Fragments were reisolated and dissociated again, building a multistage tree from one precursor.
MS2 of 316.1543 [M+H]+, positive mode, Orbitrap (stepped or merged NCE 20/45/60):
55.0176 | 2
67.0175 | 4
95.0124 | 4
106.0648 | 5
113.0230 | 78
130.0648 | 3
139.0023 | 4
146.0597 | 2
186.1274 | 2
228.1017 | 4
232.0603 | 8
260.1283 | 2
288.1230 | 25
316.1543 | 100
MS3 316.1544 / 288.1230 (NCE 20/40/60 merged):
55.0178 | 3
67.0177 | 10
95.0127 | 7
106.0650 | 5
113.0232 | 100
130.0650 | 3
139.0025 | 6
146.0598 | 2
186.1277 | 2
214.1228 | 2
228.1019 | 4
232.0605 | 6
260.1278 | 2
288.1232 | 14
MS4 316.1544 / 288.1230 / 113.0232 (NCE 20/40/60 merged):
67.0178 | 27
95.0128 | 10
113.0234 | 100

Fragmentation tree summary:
C18H22NO4+, minus C2H4 gives C16H18NO4+, minus C11H13NO gives C5H5O3+
formula: C18H21NO4
smiles: O=C(Nc1ccc(CCCC)cc1)c1cc(=O)c(OCC)co1
